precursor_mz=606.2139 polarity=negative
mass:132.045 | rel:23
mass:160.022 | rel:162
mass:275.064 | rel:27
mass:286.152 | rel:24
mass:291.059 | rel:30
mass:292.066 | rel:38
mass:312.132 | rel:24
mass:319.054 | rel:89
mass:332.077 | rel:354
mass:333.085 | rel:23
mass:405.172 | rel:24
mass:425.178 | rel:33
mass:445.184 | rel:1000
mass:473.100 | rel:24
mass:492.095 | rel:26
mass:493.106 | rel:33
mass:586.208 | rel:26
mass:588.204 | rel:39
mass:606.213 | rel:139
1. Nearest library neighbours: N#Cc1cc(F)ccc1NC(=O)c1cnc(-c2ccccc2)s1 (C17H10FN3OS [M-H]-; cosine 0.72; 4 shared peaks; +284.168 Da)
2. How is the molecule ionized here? [M-H]-
3. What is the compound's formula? C32H32F3N5O2S
4. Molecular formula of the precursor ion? C32H31F3N5O2S-
5. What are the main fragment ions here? 588.204 C32H29F3N5OS-; 319.054 C18H11N2O2S-; 160.022 C9H6NS-
6. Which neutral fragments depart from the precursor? H2O (water) to 588.204
7. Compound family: Benzenoids > Benzene and substituted derivatives > Anilides
8. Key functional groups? amide; tertiary amine; benzene ring; pyridine; piperazine; thiophene; trifluoromethyl
9. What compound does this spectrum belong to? ALW-II-41-27
10. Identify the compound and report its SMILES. CCN1CCN(Cc2ccc(NC(=O)c3ccc(C)c(NC(=O)c4cncc(-c5cccs5)c4)c3)cc2C(F)(F)F)CC1
11. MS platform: Orbitrap ID-X
12. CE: 45% (normalized)
